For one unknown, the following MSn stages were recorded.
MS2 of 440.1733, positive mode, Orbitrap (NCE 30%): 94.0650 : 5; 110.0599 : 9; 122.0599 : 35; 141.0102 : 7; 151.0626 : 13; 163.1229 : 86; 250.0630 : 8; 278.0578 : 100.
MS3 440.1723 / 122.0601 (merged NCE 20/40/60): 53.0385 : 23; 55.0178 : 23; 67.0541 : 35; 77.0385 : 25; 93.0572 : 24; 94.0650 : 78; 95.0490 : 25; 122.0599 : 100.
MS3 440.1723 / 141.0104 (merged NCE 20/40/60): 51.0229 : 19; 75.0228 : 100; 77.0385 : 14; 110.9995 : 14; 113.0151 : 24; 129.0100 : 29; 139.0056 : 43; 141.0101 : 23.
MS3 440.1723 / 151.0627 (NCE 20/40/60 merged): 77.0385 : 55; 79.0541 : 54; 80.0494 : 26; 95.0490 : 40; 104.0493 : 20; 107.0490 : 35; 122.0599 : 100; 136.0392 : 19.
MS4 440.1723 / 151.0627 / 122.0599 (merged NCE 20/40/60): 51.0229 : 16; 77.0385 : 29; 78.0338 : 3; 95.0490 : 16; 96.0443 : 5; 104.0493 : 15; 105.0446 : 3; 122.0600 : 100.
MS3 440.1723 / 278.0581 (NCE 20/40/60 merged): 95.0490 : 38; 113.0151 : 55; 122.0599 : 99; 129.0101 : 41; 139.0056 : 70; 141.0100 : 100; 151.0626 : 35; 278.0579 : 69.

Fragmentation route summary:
C24H27ClN3O3+, minus C17H19ClN2O2 gives C7H8NO+
C24H27ClN3O3+, minus C17H21N3O2 gives C7H6ClO+
C24H27ClN3O3+, minus C10H14N2 gives C14H13ClNO3+
Question: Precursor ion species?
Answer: [M+H]+
Question: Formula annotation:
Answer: C24H26ClN3O3
Question: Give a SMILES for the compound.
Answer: O=C(COc1ccc(Cl)cc1)NCC(c1ccco1)N1CCN(c2ccccc2)CC1
